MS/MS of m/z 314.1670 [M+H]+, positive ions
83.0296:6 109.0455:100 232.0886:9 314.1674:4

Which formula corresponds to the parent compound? C18H20FN3O
Major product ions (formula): 232.0886 C12H11FN3O+; 109.0455 C7H6F+
Inferred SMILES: O=C(c1cnccn1)N(Cc1ccccc1F)C1CCCCC1
MS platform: Bruker timsTOF Pro 2
Energy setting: stepped 20/40/60 eV
Collision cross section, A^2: 168.2
